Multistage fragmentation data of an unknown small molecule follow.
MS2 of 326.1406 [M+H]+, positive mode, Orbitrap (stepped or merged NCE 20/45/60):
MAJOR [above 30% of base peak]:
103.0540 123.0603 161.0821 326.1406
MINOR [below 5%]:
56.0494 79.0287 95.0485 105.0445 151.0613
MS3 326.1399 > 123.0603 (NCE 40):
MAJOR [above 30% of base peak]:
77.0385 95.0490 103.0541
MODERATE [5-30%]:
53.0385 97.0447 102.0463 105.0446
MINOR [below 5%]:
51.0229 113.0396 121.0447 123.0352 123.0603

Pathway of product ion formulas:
C17H17FN5O+ -(C9H9N5O)-> C8H8F+
Q: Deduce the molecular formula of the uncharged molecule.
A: C17H16FN5O
Q: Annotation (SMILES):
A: O=C(NCCc1ccc(F)cc1)c1ccc2nnc(C3CC3)n2n1
